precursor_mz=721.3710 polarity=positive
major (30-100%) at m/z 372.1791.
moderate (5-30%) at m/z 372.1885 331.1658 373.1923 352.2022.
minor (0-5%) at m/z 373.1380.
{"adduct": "[2M+Na]+", "neutral_mass": "349.1903", "formula": "C20H23N5O", "precursor_ion": "C40H46N10NaO2+", "instrument": "Bruker timsTOF Pro 2", "collision_energy": "20/40 eV combined", "ccs": "259.7"}
